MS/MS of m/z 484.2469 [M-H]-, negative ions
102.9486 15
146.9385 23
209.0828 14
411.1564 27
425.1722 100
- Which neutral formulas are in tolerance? C27H31N7O2 (+0.5 ppm), C23H40Cl2F3N3 (-2.0 ppm), C24H37F2N3O3S (+3.7 ppm), C21H33F2N7O4 (-4.2 ppm), C22H45FNO3PS2 (-4.3 ppm); 70 CHNOPSFCl formulas within 5 ppm
- Composition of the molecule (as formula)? C27H31N7O2
- Identify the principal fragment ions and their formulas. 425.1722 C24H21N6O2-, 411.1564 C23H19N6O2-, 209.0828 C12H9N4-
- To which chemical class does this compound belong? Benzene and substituted derivatives / Anilides
- Structure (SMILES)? C=CC(=O)Nc1cc(Nc2nccc(-c3c[nH]c4ccccc34)n2)c(OC)cc1N(C)CCN(C)C
- Which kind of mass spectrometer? Orbitrap ID-X
- Collision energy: NCE 45
